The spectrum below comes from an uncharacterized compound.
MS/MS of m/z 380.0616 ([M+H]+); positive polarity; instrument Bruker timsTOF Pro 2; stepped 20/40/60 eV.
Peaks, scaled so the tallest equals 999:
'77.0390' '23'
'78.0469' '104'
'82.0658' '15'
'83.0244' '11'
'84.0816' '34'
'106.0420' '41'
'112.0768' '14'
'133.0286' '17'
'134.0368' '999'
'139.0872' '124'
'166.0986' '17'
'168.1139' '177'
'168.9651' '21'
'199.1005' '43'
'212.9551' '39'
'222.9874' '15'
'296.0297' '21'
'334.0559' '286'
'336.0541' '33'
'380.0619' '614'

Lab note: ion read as [M+H]+, so M = 380.0616 - 1.0073 = 379.0543 Da.
Allowing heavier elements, C16H18BrN3O3 fits at +3.1 ppm (RDBE 9).
Candidate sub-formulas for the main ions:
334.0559 C15H17BrN3O+, loss of formic acid (or H2O + CO) (CH2O2)
212.9551 C8H6BrO2+, loss of C8H13N3O
199.1005 C13H13NO+, loss of C3H6BrN2O2
168.1139 C8H14N3O+, loss of C8H5BrO2
139.0872 C7H11N2O+, loss of C9H8BrNO2
134.0368 C6H4N3O+, loss of C10H15BrO2
106.0420 C5H4N3+, loss of C11H15BrO3
84.0816 C5H10N+, loss of C11H9BrN2O3; tetrahydropyridinium (piperidine type)
78.0469 C6H6+, loss of C10H13BrN3O3
Rough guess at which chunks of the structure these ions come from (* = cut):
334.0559 *C(c1ccccc1Br)N1CCCC(c2nc(C)no2)C1
212.9551 *C(C(=O)O)c1ccccc1Br
168.1139 *N1CCCC(c2nc(C)no2)C1
84.0816 *C1CCCN(*)C1
The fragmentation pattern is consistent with C1C(c2nc(C)no2)CCCN1C(C(=O)O)c1ccccc1Br, formula C16H18BrN3O3.
